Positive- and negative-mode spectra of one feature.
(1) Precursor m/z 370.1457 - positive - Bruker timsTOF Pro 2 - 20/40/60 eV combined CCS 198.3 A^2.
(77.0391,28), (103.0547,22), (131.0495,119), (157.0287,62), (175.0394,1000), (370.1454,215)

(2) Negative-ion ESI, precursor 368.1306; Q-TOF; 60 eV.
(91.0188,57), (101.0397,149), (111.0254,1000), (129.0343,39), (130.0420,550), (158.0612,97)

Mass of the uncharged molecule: 369.1384 from 370.1457 as [M+H]+, 369.1379 from 368.1306 as [M-H]-.
Q: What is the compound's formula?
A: C21H20FNO4
Q: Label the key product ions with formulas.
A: from the [M+H]+ precursor, 175.0394 C10H7O3+, 157.0287 C10H5O2+, 131.0495 C9H7O+
Q: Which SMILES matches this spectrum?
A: O=C(O)c1cc2cc(CN3CCC(Oc4ccc(F)cc4)CC3)ccc2o1
